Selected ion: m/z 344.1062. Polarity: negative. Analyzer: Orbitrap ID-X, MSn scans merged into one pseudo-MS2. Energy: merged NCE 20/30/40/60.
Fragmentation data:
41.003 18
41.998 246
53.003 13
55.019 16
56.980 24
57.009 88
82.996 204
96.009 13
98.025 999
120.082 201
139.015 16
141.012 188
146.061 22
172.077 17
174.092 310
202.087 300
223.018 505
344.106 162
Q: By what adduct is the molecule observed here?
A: [M-H]-
Q: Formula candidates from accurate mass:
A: C18H12FN7 (-1.0 ppm), C12H26Cl2N3O2P (-1.4 ppm), C9H23N5O5S2 (-1.7 ppm), C17H19N3O3S (-3.6 ppm); 36 CHNOPSFCl formulas within 5 ppm
Q: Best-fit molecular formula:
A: C17H19N3O3S
Q: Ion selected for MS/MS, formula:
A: C17H18N3O3S-
Q: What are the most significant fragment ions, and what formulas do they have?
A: 223.018 C9H7N2O3S-; 174.092 C11H12NO-; 98.025 C4H4NO2-
Q: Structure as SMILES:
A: Cc1ccc(NC(=O)CCC(=O)NNC(=O)c2cccs2)cc1C
